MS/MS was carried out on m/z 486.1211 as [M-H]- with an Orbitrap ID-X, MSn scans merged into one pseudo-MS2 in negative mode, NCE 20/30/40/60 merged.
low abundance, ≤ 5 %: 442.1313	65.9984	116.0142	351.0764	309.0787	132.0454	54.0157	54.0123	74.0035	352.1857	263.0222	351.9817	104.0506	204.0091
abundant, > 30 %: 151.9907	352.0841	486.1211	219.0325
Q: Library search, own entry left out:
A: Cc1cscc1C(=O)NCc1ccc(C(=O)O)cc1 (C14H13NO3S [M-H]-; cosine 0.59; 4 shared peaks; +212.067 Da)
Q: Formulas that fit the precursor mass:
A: C21H23ClN7O3P (-1.0 ppm), C27H22ClN3O4 (-3.1 ppm), C13H24ClFN9O6P (+4.9 ppm); 192 CHNOPSFCl formulas within 5 ppm
Q: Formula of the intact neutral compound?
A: C27H22ClN3O4
Q: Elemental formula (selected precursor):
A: C27H21ClN3O4-
Q: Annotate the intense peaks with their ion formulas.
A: 352.0841 C19H15ClN3O2-; 219.0325 C11H8ClN2O-
Q: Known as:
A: Nidufexor
Q: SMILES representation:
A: Cn1nc(C(=O)N(Cc2ccccc2)Cc2ccc(C(=O)O)cc2)c2c1-c1cc(Cl)ccc1OC2
